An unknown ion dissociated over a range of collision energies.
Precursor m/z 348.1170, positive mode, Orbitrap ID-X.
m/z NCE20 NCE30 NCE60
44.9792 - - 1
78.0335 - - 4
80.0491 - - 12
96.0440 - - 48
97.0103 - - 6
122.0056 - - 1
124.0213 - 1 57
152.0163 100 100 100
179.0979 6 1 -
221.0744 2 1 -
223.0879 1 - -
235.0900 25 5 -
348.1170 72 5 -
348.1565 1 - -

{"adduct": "[M+H]+", "fragments": "235.0900 C12H15N2OS+; 152.0163 C7H6NOS+; 124.0213 C6H6NS+; 96.0440 C5H6NO+; 80.0491 C5H6N+", "formula": "C17H18FN3O2S", "smiles": "CSc1ncccc1C(=O)N1CCC(COc2ccc(F)cn2)C1"}
